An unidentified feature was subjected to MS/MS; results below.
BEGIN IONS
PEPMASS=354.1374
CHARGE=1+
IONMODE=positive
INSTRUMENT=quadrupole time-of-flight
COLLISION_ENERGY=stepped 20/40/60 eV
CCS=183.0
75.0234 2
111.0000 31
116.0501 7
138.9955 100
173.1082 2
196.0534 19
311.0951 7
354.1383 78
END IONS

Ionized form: [M+H]+
Anyone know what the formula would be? C20H20ClN3O
Functional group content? amide; tertiary amine; nitrile; benzene ring; aryl chloride
Resolved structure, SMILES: N#Cc1ccc(CN2CCCN(C(=O)c3ccccc3Cl)CC2)cc1
